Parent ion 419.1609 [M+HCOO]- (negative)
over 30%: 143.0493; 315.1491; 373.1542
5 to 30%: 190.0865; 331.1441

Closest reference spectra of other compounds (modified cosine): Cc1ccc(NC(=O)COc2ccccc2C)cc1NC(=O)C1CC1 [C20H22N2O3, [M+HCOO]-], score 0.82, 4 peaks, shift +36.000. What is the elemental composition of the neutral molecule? C23H22N2O3. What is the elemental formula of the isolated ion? C24H23N2O5-. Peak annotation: 373.1542 C23H21N2O3-, 331.1441 C21H19N2O2-, 315.1491 C21H19N2O-, 190.0865 C11H12NO2-. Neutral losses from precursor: CH2O2 (formic acid from the adduct) to 373.1542. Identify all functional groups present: amide, benzene ring. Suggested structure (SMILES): CC(=O)N1CCCc2ccc(NC(=O)COc3ccc4ccccc4c3)cc21. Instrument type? Orbitrap ID-X. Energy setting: NCE 30.
